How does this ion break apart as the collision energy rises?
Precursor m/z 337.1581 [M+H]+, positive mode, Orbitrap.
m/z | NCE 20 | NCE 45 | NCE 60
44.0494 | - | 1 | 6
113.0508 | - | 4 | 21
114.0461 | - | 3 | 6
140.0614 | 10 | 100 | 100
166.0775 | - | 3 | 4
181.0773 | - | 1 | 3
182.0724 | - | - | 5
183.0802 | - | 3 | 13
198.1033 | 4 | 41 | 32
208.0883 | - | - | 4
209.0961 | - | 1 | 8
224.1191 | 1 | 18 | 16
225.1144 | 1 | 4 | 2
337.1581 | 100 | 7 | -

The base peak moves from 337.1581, C15H19F2N6O+, at the lowest energy to 140.0614, C6H7FN3+, at the highest.
Q: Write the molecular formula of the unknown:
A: C15H18F2N6O
Q: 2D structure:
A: CC(C)c1nc(N2CCN(c3ncncc3F)CC2)[nH]c(=O)c1F
